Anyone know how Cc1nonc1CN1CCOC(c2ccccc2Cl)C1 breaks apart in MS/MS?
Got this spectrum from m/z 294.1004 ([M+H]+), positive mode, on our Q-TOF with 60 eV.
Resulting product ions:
mz 77.039, y 4, ann C6H5+
mz 91.054, y 4, ann C7H7+
mz 101.039, y 4, ann C8H5+
mz 102.047, y 6, ann C8H6+
mz 103.055, y 17, ann C8H7+
mz 115.055, y 4, ann C9H7+
mz 116.062, y 2, ann C9H8+
mz 118.066, y 8, ann C8H8N+
mz 125.016, y 13, ann C7H6Cl+
mz 130.066, y 100, ann C9H8N+
mz 131.073, y 32, ann C9H9N+
mz 137.016, y 9, ann C8H6Cl+
mz 139.031, y 8, ann C8H8Cl+
mz 144.081, y 8, ann C10H10N+
mz 151.020, y 3
mz 153.034, y 2
mz 164.027, y 16, ann C9H7ClN+
mz 166.043, y 15, ann C9H9ClN+
mz 174.092, y 6, ann C11H12NO+
